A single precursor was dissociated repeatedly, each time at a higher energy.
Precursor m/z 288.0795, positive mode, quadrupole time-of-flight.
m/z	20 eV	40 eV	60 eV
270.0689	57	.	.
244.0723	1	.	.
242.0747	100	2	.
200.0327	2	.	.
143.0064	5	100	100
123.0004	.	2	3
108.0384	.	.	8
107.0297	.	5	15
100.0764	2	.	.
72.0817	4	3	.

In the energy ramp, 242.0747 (C12H14ClFNO+) starts as the base peak and 143.0064 (C7H5ClF+) ends as it.
Adduct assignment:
[M+H]+
Major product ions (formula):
270.0689 C13H14ClFNO2+, 242.0747 C12H14ClFNO+, 143.0064 C7H5ClF+, 107.0297 C7H4F+
Give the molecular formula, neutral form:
C13H15ClFNO3
Structure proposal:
CC(C)(CNC(=O)Cc1c(F)cccc1Cl)C(=O)O
